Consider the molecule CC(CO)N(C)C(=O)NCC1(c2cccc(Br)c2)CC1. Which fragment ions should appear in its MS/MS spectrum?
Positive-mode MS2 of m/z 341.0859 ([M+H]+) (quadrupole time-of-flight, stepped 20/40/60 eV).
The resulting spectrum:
mz, INTENSITY
90.0923, 100
226.0232, 31
341.0877, 20
130.0786, 10
129.0707, 10
72.0826, 7
168.9655, 3
116.0715, 3
115.0552, 3
102.0468, 3
Ion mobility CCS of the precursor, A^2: 166.7
